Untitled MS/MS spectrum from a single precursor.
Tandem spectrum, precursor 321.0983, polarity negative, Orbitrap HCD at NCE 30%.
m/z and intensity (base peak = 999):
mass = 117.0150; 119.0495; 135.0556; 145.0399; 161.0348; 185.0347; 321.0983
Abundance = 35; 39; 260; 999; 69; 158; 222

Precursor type [M-H]-; M(neutral) = 321.0983 + 1.0073 = 322.1056 Da.
With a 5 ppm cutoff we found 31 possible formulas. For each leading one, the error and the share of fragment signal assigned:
C11H15N8O2P +0.1 ppm, 98%
C13H18F3N2O2P -0.7 ppm, 90%
C12H14F4N4O2 +0.9 ppm, 90%
C10H11FN10O2 +1.6 ppm, 98%
C17H14N4O3 -3.1 ppm, 98%
Equal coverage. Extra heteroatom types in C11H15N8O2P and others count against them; C17H14N4O3 stands (-3.1 ppm, RDBE 13).
Peak-by-peak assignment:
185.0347 C10H5N2O2-, loss of C7H8N2O
161.0348 C8H5N2O2-, loss of C9H8N2O
145.0399 C8H5N2O-, loss of C9H8N2O2
135.0556 C7H7N2O-, loss of C10H6N2O2
Proposed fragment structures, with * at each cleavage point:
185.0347 *C(=O)Cn1cnc2ccccc2c1=O
161.0348 *C(=O)NNC(=O)c1ccccc1
145.0399 *n1cnc2ccccc2c1=O
135.0556 *NNC(=O)c1ccccc1
Conclusion: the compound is O=C(Cn1cnc2ccccc2c1=O)NNC(=O)c1ccccc1, formula C17H14N4O3.
